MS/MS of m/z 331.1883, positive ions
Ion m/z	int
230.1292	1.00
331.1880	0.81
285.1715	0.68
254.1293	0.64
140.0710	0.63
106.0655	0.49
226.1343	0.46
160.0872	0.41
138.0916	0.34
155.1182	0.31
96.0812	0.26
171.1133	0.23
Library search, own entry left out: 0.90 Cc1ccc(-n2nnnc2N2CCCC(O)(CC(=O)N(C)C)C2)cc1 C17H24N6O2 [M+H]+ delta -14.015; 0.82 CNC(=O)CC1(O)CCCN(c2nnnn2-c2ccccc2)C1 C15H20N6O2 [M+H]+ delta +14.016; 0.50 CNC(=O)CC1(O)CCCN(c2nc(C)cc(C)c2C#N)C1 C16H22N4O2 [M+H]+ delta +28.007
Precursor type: [M+H]+
Monoisotopic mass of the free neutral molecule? 330.1804
Proposed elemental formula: C16H22N6O2
Output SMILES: CNC(=O)CC1(O)CCCN(c2nnnn2-c2ccc(C)cc2)C1
Which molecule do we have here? 2-{3-hydroxy-1-[1-(4-methylphenyl)-1H-1,2,3,4-tetrazol-5-yl]piperidin-3-yl}-N-methylacetamide
Instrument: Bruker timsTOF Pro 2
Which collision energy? 20 eV
Collision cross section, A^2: 177.2
